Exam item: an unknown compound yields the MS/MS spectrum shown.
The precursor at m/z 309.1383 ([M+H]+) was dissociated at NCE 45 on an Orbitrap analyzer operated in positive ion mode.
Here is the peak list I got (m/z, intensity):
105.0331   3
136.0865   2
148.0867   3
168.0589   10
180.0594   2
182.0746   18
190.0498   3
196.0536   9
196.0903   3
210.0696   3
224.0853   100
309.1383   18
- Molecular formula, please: C14H20N4O2S
- What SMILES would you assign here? CSc1nc(C)cc(N2CCOC(C(=O)NC3CC3)C2)n1
- Identified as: N-cyclopropyl-4-[6-methyl-2-(methylsulfanyl)pyrimidin-4-yl]morpholine-2-carboxamide
